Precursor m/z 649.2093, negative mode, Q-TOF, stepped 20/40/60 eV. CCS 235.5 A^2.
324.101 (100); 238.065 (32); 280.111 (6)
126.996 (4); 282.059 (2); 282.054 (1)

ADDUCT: [2M-H]-
NEUTRAL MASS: 325.1081
FORMULA: C16H20ClNO4
FRAGMENTS: 324.101 C16H19ClNO4-, 280.111 C15H19ClNO2-, 238.065 C12H13ClNO2-, 126.996 C6H4ClO-
RDBE: 7
SMILES: CC(C)Oc1ccc(Cl)cc1C(=O)N1CCCC(C(=O)O)C1
